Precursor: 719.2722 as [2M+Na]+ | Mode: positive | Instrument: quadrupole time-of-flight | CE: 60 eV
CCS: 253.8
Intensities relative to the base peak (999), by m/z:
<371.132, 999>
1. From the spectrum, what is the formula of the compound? C14H19F3N4O3
